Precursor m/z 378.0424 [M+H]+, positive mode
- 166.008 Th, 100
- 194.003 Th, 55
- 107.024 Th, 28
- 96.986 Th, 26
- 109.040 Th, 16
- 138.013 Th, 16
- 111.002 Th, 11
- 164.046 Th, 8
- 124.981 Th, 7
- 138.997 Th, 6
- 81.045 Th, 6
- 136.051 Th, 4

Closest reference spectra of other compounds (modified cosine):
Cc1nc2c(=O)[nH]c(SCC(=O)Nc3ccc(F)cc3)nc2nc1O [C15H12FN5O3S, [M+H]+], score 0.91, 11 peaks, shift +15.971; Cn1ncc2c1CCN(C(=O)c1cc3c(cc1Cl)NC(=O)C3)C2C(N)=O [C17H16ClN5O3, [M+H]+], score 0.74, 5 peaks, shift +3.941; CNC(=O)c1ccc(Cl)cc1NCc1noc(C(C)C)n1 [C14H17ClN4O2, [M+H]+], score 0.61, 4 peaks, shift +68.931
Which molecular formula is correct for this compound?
C15H12ClN5O3S
Name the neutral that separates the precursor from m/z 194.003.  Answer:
C8H9ClN2O
In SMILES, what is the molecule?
Cc1nc2c(=O)[nH]c(SCC(=O)Nc3ccc(Cl)cc3)nc2nc1O
Instrument:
Bruker timsTOF Pro 2
Energy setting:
60 eV
CCS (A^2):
190.0
